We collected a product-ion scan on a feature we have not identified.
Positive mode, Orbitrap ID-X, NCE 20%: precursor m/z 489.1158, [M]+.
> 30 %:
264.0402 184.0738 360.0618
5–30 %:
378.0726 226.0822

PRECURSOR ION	C14H27N4O11P2+
FRAGMENTS	378.0726 C10H22NO10P2+, 360.0618 C10H20NO9P2+, 184.0738 C5H15NO4P+
DIAGNOSTIC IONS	184.0738 = phosphocholine head group
FORMULA	C14H27N4O11P2+
CLASS	Pyrimidine ribonucleotides
GROUPS	alcohol; quaternary ammonium; phosphate; pyrimidine
NAME	CDP-choline
SMILES	C[N+](C)(C)CCOP(=O)(O)OP(=O)(O)OCC1OC(n2ccc(N)nc2=O)C(O)C1O
